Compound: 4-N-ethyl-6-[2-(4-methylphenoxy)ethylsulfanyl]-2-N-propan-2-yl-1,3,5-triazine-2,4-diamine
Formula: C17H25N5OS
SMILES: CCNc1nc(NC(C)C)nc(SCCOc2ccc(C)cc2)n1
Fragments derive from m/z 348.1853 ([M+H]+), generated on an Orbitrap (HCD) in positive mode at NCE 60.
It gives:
intense:
68.0240,96.0553,103.0321,128.0274,156.0586,198.0806 [C7H12N5S+]
moderate:
58.0649 [C3H8N+],71.0601,102.0117,130.0430,138.0771 [C5H8N5+],143.0257,155.0382 [C5H7N4S+],170.0492 [C5H8N5S+],171.0571 [C5H9N5S+],172.0649 [C5H10N5S+]
